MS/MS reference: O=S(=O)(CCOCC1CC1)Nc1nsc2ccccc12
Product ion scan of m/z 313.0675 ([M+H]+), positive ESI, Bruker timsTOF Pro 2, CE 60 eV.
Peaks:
dominant (over 30%) | 118.053	150.025 [C7H6N2S+]
intermediate (5 to 30%) | 109.011	122.007	123.014	134.006 [C7H4NS+]	135.014 [C7H5NS+]	163.034
minor (up to 5%) | 117.045	132.999 [C7H3NS+]	136.022 [C7H6NS+]	175.034
Collision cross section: 164.7
